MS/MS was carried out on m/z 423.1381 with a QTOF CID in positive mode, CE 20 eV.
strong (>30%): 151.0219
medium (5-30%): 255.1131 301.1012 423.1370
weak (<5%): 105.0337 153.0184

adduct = [M+H]+
formula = C23H22N2O4S
fragments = 301.1012 C16H17N2O2S+, 255.1131 C15H15N2O2+, 151.0219 C8H7OS+, 105.0337 C7H5O+
diagnostic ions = 105.0337 = benzoyl
name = N-(4-benzamido-2,5-dimethoxyphenyl)-4H,5H,6H-cyclopenta[b]thiophene-2-carboxamide
smiles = COc1cc(NC(=O)c2cc3c(s2)CCC3)c(OC)cc1NC(=O)c1ccccc1
